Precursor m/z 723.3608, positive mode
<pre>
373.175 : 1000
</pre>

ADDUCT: [2M+Na]+
FORMULA: C19H22N6O
FRAGMENTS: 373.175 C19H22N6NaO+
RDBE: 12
INSTRUMENT: Bruker timsTOF Pro 2
COLLISION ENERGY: 60 eV
CCS: 265.9
